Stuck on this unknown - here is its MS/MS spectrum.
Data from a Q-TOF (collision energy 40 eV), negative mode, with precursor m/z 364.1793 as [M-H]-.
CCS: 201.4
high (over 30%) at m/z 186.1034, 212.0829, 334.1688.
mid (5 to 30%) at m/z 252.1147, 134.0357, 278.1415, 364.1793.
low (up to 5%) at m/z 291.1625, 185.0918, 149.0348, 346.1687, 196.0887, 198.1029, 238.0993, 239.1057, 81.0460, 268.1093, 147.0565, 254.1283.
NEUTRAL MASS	365.1852
NEUTRAL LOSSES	CH2O (formaldehyde) to 334.1688
FORMULA	C20H23N5O2
RDBE	12
SMILES	Cc1cc(C)cc(-c2cc(NC(=O)C3CCOC3c3nccn3C)[nH]n2)c1
